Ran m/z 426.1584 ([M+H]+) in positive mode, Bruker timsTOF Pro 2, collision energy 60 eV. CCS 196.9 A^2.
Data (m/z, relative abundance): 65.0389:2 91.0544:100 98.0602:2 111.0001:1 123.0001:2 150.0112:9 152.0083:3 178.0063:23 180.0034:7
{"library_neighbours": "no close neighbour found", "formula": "C23H24ClN3O3", "fragments": "178.0063 C9H5ClNO+, 150.0112 C8H5ClN+, 91.0544 C7H7+", "diagnostic_ions": "91.0544 = benzyl/tropylium", "smiles": "Cc1onc(-c2ccccc2Cl)c1C(=O)NCC1CN(Cc2ccccc2)CCO1", "name": "N-[(4-benzylmorpholin-2-yl)methyl]-3-(2-chlorophenyl)-5-methyl-1,2-oxazole-4-carboxamide"}
